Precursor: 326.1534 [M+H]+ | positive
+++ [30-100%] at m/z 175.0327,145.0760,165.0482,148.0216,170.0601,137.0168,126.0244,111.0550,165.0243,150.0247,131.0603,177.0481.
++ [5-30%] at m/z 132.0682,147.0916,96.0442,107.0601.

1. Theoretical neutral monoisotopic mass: 325.1460
2. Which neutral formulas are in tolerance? C15H23N3O3S (+0.3 ppm), C23H19NO (-1.7 ppm), C15H21ClFN5 (-2.5 ppm); 17 CHNOPSFCl formulas within 5 ppm
3. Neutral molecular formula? C15H23N3O3S
4. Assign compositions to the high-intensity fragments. 175.0327 C9H7N2S+, 165.0482 C8H9N2S+, 145.0760 C9H9N2+, 137.0168 C6H5N2S+, 126.0244 C5H6N2S+
5. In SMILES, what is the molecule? O=S(=O)(c1cccnc1N1CCC(CO)C1)N1CCCCC1
6. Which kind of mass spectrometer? Orbitrap ID-X
7. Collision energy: NCE 60%
